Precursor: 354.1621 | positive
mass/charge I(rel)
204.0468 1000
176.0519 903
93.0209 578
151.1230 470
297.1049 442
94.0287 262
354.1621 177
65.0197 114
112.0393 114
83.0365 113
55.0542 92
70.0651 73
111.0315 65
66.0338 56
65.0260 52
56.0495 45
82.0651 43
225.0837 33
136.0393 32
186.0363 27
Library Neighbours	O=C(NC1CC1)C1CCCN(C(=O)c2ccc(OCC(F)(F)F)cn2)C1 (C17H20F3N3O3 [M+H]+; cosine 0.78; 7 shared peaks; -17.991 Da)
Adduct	[M+H]+
Neutral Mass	353.1551
Formula	C17H21F2N3O3
Smiles	O=C(NC1CC1)C1CCCN(C(=O)c2cccc(OCC(F)F)n2)C1
Instrument	Orbitrap ID-X, MSn scans merged into one pseudo-MS2
Collision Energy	NCE 20/30/40/60 merged
